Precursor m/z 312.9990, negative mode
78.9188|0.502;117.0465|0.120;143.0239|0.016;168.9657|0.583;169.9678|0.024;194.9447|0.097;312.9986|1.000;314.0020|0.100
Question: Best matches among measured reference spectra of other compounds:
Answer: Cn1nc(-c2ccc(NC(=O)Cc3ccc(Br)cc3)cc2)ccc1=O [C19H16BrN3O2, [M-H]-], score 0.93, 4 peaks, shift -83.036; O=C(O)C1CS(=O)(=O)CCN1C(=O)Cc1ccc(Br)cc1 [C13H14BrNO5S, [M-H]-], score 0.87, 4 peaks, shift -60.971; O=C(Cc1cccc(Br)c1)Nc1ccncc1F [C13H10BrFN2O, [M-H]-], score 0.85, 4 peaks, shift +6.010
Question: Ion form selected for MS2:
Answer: [M-H]-
Question: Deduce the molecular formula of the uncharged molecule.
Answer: C15H11BrN2O
Question: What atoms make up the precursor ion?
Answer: C15H10BrN2O-
Question: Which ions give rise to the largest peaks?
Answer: 194.9447 C8H4BrO-; 168.9657 C7H6Br-; 117.0465 C7H5N2-; 78.9188 Br-
Question: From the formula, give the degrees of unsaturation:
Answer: 11
Question: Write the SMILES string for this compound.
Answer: N#Cc1ccc(NC(=O)Cc2ccc(Br)cc2)cc1
Question: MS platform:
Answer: Bruker timsTOF Pro 2
Question: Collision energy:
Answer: 20 eV
Question: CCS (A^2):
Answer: 167.4
